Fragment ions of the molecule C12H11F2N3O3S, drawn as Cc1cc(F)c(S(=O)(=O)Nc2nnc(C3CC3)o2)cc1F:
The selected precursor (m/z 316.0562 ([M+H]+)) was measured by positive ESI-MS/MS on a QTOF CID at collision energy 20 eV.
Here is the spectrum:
strong (>30%): 316.0566 [C12H12F2N3O3S+] 190.9979 [C7H5F2O2S+]
medium (5-30%): 143.0308 127.0365 [C7H5F2+] 125.0592
weak (<5%): 155.0421 124.0516
